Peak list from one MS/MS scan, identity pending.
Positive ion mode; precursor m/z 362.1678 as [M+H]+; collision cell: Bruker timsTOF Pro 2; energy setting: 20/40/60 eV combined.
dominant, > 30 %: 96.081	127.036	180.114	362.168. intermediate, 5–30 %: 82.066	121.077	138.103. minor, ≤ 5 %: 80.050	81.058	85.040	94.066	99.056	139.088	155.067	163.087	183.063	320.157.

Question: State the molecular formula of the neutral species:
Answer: C19H21F2N3O2
Question: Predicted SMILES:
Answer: Cc1nnc(C23CCC2CCN3C(=O)CCCc2c(F)cccc2F)o1
